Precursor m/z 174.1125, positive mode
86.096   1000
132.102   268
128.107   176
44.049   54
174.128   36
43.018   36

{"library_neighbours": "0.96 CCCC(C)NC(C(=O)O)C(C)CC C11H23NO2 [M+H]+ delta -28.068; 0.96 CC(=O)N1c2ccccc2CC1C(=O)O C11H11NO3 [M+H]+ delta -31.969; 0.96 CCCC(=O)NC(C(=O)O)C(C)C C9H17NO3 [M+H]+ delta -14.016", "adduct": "[M+H]+", "formula": "C8H15NO3", "class": "Organic acids and derivatives > Carboxylic acids and derivatives > Amino acids, peptides, and analogues", "np_class": "Amino acids and Peptides; Small peptides; Dipeptides", "name": "N-Acetyl-L-leucine", "smiles": "CC(=O)NC(CC(C)C)C(=O)O", "reported_from": "Phaseolus vulgaris, Mus musculus", "instrument": "Orbitrap ID-X", "collision_energy": "merged NCE 20/60"}
